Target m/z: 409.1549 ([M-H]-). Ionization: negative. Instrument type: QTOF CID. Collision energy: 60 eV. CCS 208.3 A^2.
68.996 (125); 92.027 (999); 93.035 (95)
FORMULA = C21H22F4N2O2
RDBE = 10
GROUPS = amide, tertiary amine, benzene ring, piperidine, trifluoromethyl, aryl fluoride
SMILES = O=C(NC1CCN(Cc2ccccc2F)CC1)c1ccc(OCC(F)(F)F)cc1
